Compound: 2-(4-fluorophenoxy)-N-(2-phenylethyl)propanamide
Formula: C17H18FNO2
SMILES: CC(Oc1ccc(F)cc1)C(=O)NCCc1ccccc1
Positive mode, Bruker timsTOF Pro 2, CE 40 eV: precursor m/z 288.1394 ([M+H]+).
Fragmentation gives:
105.0700 100
104.0624 72
139.0556 22
86.0604 21
95.0293 17
91.0544 16
111.0606 15
109.0448 14
